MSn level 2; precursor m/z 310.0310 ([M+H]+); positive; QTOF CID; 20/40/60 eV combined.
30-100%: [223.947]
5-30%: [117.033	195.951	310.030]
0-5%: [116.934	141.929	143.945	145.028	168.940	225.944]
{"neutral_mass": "309.0225", "precursor_ion": "C11H13BrN5O+", "fragments": "223.947 C7H3BrN3O+, 195.951 C6H3BrN3+", "formula": "C11H12BrN5O", "rdbe": "8", "groups": "amide, secondary amine, piperazine, pyrazole, pyrimidine, aryl bromide", "smiles": "O=C(c1cnn2cc(Br)cnc12)N1CCNCC1"}
